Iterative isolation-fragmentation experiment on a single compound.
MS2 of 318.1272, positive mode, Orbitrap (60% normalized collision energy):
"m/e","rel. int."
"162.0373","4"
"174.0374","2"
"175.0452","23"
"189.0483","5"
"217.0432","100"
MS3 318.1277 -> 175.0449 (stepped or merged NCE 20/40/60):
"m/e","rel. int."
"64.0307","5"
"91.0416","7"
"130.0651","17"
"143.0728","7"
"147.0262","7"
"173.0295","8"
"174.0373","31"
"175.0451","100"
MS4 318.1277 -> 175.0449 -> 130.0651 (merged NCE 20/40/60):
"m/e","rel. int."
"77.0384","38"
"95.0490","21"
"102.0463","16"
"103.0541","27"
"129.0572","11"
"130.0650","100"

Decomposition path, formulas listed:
C16H20N3O2S+ -(C6H11N2O2)-> C10H9NS+ -(CHS)-> C9H8N+
{"adduct": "[M+H]+", "formula": "C16H19N3O2S", "smiles": "O=C(NCc1ccnc(-c2cccs2)c1)NC1CCOCC1"}
